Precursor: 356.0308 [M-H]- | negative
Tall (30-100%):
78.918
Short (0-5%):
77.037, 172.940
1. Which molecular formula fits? C15H17BrFNO3
2. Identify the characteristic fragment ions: 78.918 = bromide
3. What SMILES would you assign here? O=C(O)CCC1CCCN(C(=O)c2ccc(Br)c(F)c2)C1
4. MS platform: Bruker timsTOF Pro 2
5. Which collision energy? 60 eV
6. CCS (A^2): 182.9
